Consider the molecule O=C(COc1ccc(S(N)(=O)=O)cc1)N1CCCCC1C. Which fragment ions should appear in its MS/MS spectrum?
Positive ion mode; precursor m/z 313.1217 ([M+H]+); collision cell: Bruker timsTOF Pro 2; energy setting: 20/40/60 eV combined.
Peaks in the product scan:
mz=75.024 int=2 C6H3+
mz=84.082 int=32 C5H10N+
mz=98.097 int=25 C6H12N+
mz=107.050 int=2 C7H7O+
mz=112.076 int=2 C6H10NO+
mz=112.113 int=5 C7H14N+
mz=126.092 int=16 C7H12NO+
mz=140.108 int=56 C8H14NO+
mz=186.023 int=3 C7H8NO3S+
mz=296.095 int=100 C14H18NO4S+
mz=313.122 int=41 C14H21N2O4S+
CCS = 242.4
